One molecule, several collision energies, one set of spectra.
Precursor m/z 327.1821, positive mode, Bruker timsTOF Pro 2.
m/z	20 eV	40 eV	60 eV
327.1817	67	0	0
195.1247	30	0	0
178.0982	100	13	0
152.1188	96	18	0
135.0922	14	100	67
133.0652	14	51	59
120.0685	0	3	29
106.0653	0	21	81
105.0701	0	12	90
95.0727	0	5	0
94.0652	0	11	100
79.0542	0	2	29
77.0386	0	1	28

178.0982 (C9H12N3O+) is most intense at low collision energy but is overtaken by 94.0652 (C6H8N+) at high collision energy.
Q: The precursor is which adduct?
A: [M+H]+
Q: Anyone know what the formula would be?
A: C18H22N4O2
Q: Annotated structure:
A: CN(C)c1cccc(CNC(=O)NC2CCc3c(O)cccc32)n1
